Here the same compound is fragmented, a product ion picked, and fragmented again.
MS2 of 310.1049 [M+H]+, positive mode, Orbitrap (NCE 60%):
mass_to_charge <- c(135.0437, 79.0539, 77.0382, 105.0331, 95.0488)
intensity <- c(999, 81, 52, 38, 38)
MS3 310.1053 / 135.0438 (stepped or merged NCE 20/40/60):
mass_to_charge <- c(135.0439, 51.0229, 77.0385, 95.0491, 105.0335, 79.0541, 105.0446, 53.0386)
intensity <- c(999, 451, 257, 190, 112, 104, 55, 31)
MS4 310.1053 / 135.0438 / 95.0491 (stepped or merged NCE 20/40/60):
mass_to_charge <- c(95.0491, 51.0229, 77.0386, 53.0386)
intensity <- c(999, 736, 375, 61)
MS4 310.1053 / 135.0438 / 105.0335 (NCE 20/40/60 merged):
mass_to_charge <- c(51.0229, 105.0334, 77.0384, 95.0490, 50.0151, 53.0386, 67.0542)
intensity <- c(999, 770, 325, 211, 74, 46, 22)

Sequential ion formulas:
C16H15F3NO2+, minus C8H8F3N gives C8H7O2+, minus C2O gives C6H7O+
C16H15F3NO2+, minus C8H8F3N gives C8H7O2+, minus CH2O gives C7H5O+
Neutral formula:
C16H14F3NO2
Report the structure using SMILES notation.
FC(F)(F)c1ccccc1CNCc1ccc2c(c1)OCO2
